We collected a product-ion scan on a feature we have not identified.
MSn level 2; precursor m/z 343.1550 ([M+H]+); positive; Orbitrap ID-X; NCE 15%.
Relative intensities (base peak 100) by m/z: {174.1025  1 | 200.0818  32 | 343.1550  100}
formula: C21H18N4O
smiles: CCc1c(C(=O)Nc2cccc3ccccc23)cnn1-c1ccccn1
name: 5-ethyl-N-(1-naphthyl)-1-(2-pyridinyl)-1H-pyrazole-4-carboxamide
